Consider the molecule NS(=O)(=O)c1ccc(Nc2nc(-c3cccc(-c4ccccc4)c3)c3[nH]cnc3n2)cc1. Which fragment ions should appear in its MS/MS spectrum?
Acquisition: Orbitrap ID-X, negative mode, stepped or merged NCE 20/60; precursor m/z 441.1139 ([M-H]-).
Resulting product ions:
S (over 30%): 242.072, 441.112 [C23H17N6O2S-]
M (5 to 30%): 360.124 [C23H14N5-], 362.139 [C23H16N5-]
W (up to 5%): 361.132 [C23H15N5-]
